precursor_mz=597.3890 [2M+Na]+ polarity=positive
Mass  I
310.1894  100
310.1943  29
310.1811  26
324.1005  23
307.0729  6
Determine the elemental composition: C17H25N3O. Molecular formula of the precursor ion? C34H50N6NaO2+. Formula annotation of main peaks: 310.1894 C17H25N3NaO+. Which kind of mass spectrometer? Bruker timsTOF Pro 2. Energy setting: 20 eV. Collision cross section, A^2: 243.5.
